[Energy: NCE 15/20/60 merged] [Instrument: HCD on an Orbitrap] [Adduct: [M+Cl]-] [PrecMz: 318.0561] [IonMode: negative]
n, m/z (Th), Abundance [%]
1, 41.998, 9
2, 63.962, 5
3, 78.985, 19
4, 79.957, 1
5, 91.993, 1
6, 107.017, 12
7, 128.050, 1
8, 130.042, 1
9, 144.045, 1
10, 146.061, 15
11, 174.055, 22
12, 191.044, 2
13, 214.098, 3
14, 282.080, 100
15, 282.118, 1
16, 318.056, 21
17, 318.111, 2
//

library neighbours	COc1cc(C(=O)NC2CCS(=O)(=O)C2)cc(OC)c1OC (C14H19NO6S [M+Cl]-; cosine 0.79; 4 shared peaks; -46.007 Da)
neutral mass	283.0878
formula	C13H17NO4S
fragments	282.080 C13H16NO4S-; 174.055 C10H8NO2-; 78.985 CH3O2S-
diagnostic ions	41.998 = cyanate
name	N-[(1S,2R)-2-hydroxy-2,3-dihydro-1H-inden-1-yl]-2-methanesulfonylpropanamide
smiles	CC(C(=O)NC1c2ccccc2CC1O)S(C)(=O)=O
